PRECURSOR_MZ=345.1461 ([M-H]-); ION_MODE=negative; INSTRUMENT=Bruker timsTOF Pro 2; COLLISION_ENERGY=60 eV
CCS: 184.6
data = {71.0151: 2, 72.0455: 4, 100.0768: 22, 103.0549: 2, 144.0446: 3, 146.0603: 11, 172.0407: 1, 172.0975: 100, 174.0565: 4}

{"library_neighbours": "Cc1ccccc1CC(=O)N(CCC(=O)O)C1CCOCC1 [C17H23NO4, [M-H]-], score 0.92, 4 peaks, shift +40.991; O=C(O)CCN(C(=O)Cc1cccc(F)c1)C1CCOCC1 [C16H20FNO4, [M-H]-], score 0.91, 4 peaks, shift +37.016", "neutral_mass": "346.1529", "candidate_formulas": "C18H22N2O5 (+1.5 ppm), C19H23FN2OS (+5.4 ppm), C18H22F4O2 (-6.4 ppm), C18H23ClN4O (-7.7 ppm), C13H26Cl2F2N4 (+9.0 ppm); 68 CHNOPSFCl formulas within 10 ppm", "formula": "C18H22N2O5", "fragments": "174.0565 C10H8NO2-; 172.0975 C8H14NO3-; 146.0603 C9H8NO-; 100.0768 C5H10NO-; 72.0455 C3H6NO-", "name": "3-[N-(oxan-4-yl)-1-(1-oxo-1,2,3,4-tetrahydroisoquinolin-4-yl)formamido]propanoic acid", "smiles": "O=C(O)CCN(C(=O)C1CNC(=O)c2ccccc21)C1CCOCC1"}
